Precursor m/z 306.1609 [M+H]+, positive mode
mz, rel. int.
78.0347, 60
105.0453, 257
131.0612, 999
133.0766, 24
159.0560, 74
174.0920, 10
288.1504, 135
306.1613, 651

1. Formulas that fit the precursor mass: C19H19N3O (+2.7 ppm), C9H17F2N9O (+4.0 ppm), C13H24ClN3O3 (+9.8 ppm); 22 CHNOPSFCl formulas within 10 ppm
2. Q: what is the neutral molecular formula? C19H19N3O
3. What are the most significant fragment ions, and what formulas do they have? 288.1504 C19H18N3+; 159.0560 C9H7N2O+; 131.0612 C8H7N2+
4. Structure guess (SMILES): O=C(Cc1cn2ccccc2n1)Nc1cccc2c1CCCC2
5. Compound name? 2-{imidazo[1,2-a]pyridin-2-yl}-N-(5,6,7,8-tetrahydronaphthalen-1-yl)acetamide
6. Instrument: Bruker timsTOF Pro 2
7. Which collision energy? stepped 20/40/60 eV
8. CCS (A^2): 178.8
